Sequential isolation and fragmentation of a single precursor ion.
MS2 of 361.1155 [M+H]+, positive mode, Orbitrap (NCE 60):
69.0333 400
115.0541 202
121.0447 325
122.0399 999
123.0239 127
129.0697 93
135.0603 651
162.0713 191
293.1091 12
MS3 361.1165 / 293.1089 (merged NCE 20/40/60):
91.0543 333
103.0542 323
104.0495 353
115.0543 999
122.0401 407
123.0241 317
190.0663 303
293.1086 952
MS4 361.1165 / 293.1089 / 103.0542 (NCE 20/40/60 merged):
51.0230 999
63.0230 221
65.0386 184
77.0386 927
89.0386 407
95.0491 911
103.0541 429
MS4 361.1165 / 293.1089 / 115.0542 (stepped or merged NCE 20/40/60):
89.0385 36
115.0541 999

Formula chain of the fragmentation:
C19H16F3N2O2+, minus CH2F2O gives C18H14FN2O+
- Determine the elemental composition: C19H15F3N2O2
- What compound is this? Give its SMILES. O=C(NCCc1coc(-c2ccc(F)cc2)n1)C(F)(F)c1ccccc1
